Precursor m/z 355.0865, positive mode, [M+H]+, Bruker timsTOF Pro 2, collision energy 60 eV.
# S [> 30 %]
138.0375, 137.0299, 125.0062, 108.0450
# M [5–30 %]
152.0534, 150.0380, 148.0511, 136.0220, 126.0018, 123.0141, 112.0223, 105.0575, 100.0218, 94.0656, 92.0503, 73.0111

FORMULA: C17H14N4O3S
SMILES: Cc1ccc(-c2nc(C)c(C(=O)Nc3ccc4[nH]c(=O)[nH]c4c3)s2)o1
